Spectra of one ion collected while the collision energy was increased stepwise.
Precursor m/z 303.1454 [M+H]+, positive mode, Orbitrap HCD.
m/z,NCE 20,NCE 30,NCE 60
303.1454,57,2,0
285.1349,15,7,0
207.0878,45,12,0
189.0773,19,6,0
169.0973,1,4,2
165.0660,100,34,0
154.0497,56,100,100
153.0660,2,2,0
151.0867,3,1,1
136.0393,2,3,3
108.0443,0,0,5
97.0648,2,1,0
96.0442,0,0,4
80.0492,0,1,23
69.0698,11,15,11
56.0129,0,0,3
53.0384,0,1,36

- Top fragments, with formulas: 285.1349 C15H17N4O2+, 207.0878 C9H11N4O2+, 189.0773 C9H9N4O+, 165.0660 C8H9N2O2+, 80.0492 C5H6N+, 69.0698 C5H9+, 53.0384 C4H5+
- From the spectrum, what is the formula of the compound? C15H18N4O3
- Class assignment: Carboxylic acids and derivatives / Carboxylic acid derivatives
- SMILES: O=C(NCc1noc(C2CCCC2)n1)c1coc(C2CC2)n1
